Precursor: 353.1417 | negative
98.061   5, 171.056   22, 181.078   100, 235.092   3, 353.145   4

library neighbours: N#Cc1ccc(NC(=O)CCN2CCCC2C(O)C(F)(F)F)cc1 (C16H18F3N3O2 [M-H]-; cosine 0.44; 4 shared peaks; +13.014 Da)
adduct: [M-H]-
candidate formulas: C19H19FN4O2 (-0.6 ppm), C17H24FN2O3P (-5.3 ppm), C18H24ClFN2O2 (-5.8 ppm); 62 CHNOPSFCl formulas within 10 ppm
formula: C19H19FN4O2
groups: amide; tertiary amine; nitrile; benzene ring; aryl fluoride
smiles: CN(CCC(=O)Nc1ccccc1C#N)CC(=O)Nc1cccc(F)c1
instrument: Bruker timsTOF Pro 2
collision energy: 20 eV
ccs: 190.1
